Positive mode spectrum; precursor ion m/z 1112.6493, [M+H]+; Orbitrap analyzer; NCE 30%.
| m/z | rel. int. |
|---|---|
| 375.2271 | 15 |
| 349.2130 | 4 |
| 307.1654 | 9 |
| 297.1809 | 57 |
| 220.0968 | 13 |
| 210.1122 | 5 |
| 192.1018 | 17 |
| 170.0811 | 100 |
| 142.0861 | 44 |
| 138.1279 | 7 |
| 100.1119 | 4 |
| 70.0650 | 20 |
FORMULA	C57H89N7O15
SMILES	C1(=O)C2CCCN2C(=O)C(CC(C)C)NC(=O)C(C)C(=O)C(C(C)C)OC(=O)CC(O)C(C(C)CC)NC(=O)C(NC(=O)C(CC(C)C)N(C)C(=O)C2CCCN2C(=O)C(C)O)C(C)OC(=O)C(Cc2ccc(OC)cc2)N1C
NAME	Didemnin B
REPORTED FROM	Trididemnum solidum, Trididemnum cyanophorum
